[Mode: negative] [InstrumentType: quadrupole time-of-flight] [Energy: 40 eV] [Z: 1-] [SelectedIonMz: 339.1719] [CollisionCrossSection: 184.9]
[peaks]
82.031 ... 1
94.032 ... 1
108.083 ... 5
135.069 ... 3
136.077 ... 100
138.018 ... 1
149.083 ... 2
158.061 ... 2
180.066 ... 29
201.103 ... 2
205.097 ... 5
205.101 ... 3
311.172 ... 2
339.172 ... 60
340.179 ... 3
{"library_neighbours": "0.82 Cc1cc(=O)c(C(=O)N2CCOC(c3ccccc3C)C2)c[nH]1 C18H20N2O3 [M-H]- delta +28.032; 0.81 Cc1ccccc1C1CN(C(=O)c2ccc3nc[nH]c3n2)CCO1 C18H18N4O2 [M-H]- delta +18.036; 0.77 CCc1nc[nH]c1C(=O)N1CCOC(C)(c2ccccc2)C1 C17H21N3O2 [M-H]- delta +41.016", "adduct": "[M-H]-", "formula": "C20H24N2O3", "precursor_ion": "C20H23N2O3-", "fragments": "205.097 C11H13N2O2-, 136.077 C8H10NO-, 108.083 C7H10N-", "smiles": "CC(C)c1cc(C(=O)N2CCOC(Cc3ccccc3)C2)cc(O)n1"}
